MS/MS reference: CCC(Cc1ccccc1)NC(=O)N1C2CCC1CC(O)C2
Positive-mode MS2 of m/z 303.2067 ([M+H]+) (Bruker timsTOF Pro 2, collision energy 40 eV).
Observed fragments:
intense, >30%: 128.1077 [C7H14NO+]	91.0551 [C7H7+]	93.0706 [C7H9+]
moderate, 5-30%: 84.0816 [C5H10N+]	77.0396 [C6H5+]	171.1136 [C8H15N2O2+]	154.0869 [C8H12NO2+]	110.0611 [C6H8NO+]	111.0809 [C7H11O+]	112.0764 [C6H10NO+]
faint, <5%: 110.0972 [C7H12N+]	136.0762 [C8H10NO+]	82.0659 [C5H8N+]
Collision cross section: 170.0
